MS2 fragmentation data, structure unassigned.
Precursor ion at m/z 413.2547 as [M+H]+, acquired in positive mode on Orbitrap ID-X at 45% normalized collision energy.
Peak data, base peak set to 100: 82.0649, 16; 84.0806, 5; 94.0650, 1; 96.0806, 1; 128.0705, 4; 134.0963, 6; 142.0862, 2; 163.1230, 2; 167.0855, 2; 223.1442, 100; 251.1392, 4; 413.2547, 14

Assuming [M+H]+, subtracting the adduct gives 413.2547 - 1.0073 = 412.2474 Da for the neutral.
Against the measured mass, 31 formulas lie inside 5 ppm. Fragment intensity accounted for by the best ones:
C23H32N4O3 0.0 ppm, 100%
C20H33FN4O4 -2.8 ppm, 99%
C21H37N2O4P -4.1 ppm, 99%
C22H37ClN2O3 -4.5 ppm, 99%
Fragment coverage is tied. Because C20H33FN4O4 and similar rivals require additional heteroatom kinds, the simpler C23H32N4O3 is chosen (0.0 ppm; RDBE 10).
Proposed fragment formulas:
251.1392 C13H19N2O3+, loss of C10H14N2
223.1442 C12H19N2O2+, loss of C11H14N2O
134.0963 C9H12N+, loss of C14H21N3O3
128.0705 C6H10NO2+, loss of C17H23N3O
84.0806 C5H10N+, loss of C18H23N3O3; tetrahydropyridinium (piperidine type)
82.0649 C5H8N+, loss of C18H25N3O3
Confirmed: O1CC(=O)N(C)CC12CC1CCC(C2)N1CC(=O)N1CCN(c2ccccc2)CC1 (C23H32N4O3).
